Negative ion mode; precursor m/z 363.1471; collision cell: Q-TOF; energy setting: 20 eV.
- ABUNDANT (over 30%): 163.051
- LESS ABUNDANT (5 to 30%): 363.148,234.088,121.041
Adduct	[M-H]-
Formula	C20H20N4O3
Smiles	CCN(Cc1ccc2[nH]ccc2c1)C(=O)Nc1ccc2c(c1)NC(=O)CO2
